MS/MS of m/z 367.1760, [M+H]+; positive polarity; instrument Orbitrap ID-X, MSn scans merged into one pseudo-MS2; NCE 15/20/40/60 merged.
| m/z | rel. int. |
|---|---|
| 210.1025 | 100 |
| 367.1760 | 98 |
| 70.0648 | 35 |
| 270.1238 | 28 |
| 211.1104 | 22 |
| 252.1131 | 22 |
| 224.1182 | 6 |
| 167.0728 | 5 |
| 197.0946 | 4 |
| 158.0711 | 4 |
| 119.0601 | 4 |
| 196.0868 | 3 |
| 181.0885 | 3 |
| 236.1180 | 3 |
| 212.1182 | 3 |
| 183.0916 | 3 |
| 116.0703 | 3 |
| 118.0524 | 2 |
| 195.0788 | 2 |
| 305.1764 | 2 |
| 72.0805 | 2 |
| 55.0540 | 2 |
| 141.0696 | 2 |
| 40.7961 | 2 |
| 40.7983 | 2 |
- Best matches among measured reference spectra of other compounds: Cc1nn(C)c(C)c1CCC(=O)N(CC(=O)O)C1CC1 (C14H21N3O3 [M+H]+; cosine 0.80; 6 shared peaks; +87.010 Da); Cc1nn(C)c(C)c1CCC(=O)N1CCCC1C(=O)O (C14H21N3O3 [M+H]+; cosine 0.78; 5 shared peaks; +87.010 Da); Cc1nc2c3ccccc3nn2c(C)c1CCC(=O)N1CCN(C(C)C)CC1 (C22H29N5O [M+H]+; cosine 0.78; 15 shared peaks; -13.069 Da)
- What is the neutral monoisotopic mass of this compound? 366.1692
- Possible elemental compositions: C20H22N4O3 (-1.3 ppm), C19H30Cl2F2 (-1.5 ppm), C14H27ClF4N2O2 (-2.7 ppm); 32 CHNOPSFCl formulas within 5 ppm
- What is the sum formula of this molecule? C20H22N4O3
- Which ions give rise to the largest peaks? 211.1104 C13H13N3+, 210.1025 C13H12N3+, 70.0648 C4H8N+
- List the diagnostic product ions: 70.0648 = pyrrolinium (proline/pyrrolidine immonium)
- Which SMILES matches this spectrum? Cc1nc2c3ccccc3nn2c(C)c1CCC(=O)N1CCCC1C(=O)O
